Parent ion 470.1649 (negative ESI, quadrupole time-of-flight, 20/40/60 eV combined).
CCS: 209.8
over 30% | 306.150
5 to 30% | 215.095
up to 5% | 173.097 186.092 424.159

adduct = [M+HCOO]-
neutral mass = 425.1661
formula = C24H27NO4S
neutral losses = CH2O2 (formic acid from the adduct) to 424.159
smiles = CC(C)c1ccc2occ(CC(=O)N(Cc3ccccc3)C3CCS(=O)(=O)C3)c2c1
